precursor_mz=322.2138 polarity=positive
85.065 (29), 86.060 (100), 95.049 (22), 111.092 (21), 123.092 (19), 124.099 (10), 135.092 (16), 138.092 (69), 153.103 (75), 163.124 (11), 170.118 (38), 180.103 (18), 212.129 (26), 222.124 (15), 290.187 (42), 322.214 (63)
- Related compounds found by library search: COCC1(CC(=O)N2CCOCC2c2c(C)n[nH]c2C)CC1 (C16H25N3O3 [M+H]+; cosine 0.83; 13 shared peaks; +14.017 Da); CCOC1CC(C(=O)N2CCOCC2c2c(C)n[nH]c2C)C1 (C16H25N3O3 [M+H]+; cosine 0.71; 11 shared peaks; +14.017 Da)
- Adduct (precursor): [M+H]+
- Determine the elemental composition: C17H27N3O3
- What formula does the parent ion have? C17H28N3O3+
- What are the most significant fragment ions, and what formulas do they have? 290.187 C16H24N3O2+, 170.118 C9H16NO2+, 153.103 C8H13N2O+, 138.092 C8H12NO+, 86.060 C4H8NO+
- Double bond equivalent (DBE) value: 6
- Structure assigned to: 2-(1-methoxycyclobutyl)-1-[3-(1,3,5-trimethyl-1H-pyrazol-4-yl)morpholin-4-yl]ethan-1-one
- Inferred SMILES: COC1(CC(=O)N2CCOCC2c2c(C)nn(C)c2C)CCC1
- Instrument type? Bruker timsTOF Pro 2
- Which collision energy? 20/40/60 eV combined
- CCS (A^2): 176.4
